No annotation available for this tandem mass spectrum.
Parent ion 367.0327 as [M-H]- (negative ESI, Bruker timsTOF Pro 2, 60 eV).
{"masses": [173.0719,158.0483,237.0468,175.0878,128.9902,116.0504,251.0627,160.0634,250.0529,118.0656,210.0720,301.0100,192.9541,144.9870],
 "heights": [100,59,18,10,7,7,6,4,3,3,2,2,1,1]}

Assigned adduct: [M-H]-. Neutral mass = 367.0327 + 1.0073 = 368.0400 Da.
Elemental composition C16H14ClFN2O3S (+0.6 ppm, RDBE 10), picked from 182 formulas within 10 ppm.
Annotated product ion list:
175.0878 C10H11N2O-, loss of C6H2ClFO2S
173.0719 C10H9N2O-, loss of C6H4ClFO2S
160.0634 C9H8N2O-, loss of C7H5ClFO2S
158.0483 C9H6N2O-, loss of C7H7ClFO2S
116.0504 C8H6N-, loss of C8H7ClFNO3S
Result: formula C16H14ClFN2O3S, SMILES c1c(F)ccc(Cl)c1S(=O)(=O)Nc1cccc2c1CCN(C)C2=O
